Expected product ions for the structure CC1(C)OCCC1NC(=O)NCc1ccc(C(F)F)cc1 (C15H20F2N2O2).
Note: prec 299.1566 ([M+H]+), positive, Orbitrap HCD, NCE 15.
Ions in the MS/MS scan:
mz,intensity
99.080,27
116.107,661
201.083,109
299.156,999
